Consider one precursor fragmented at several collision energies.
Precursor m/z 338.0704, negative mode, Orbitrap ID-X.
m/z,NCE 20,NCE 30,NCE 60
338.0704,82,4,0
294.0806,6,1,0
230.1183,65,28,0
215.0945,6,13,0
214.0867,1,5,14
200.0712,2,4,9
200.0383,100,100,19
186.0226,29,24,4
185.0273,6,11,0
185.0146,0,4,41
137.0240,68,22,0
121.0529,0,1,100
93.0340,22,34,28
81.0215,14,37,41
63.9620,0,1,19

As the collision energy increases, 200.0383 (C8H10NO3S-) gives way to 121.0529 (C7H7NO-) as the dominant ion.
adduct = [M-H]-
fragments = 200.0383 C8H10NO3S-; 186.0226 C7H8NO3S-; 185.0273 C8H9O3S-; 185.0146 C7H7NO3S-; 137.0240 C7H5O3-; 121.0529 C7H7NO-; 93.0340 C6H5O-; 63.9620 O2S-
formula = C15H17NO6S
smiles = COc1ccc(S(=O)(=O)NCc2cc(C(=O)O)c(C)o2)cc1C
